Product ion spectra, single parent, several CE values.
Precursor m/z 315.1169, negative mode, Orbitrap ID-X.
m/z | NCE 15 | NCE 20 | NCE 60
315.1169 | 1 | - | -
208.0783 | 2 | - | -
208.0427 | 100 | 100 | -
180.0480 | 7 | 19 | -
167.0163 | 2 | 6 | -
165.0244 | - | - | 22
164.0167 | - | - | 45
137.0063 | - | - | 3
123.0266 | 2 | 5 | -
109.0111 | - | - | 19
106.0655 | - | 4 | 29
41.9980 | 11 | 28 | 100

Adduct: [M-H]-
Fragments: 180.0480 C9H10NOS-, 165.0244 C8H7NOS-, 164.0167 C8H6NOS-, 109.0111 C6H5S-, 106.0655 C7H8N-, 41.9980 CNO-
Formula: C17H20N2O2S
Smiles: CSc1ccc(C(O)CNC(=O)Nc2ccccc2C)cc1
